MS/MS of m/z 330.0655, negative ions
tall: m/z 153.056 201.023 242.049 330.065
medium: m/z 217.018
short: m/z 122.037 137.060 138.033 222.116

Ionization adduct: [M-H]-. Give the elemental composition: C13H17NO7S. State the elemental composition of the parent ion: C13H16NO7S-. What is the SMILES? C1OCCN(S(=O)(=O)c2cc(OC)cc(OC)c2)C1C(=O)O. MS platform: Bruker timsTOF Pro 2. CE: 20 eV. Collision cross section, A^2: 237.3.
